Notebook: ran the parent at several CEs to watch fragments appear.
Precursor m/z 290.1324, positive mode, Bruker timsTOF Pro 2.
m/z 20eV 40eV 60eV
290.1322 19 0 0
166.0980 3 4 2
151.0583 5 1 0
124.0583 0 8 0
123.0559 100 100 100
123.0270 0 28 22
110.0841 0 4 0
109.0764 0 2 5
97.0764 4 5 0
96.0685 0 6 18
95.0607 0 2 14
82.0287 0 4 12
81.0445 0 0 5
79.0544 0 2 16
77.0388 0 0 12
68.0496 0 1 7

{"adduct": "[M+H]+", "formula": "C15H19N3OS", "smiles": "c1(SCCNC(=O)c2cnn(C)c2C)ccc(C)cc1"}
